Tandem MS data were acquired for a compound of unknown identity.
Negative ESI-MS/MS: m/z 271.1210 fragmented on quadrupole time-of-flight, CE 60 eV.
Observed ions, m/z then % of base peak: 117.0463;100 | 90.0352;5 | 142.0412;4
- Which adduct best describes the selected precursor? [M-H]-
- Which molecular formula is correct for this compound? C14H16N4O2
- Connectivity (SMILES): NC(=O)C1CCCN(C(=O)c2n[nH]c3ccccc23)C1
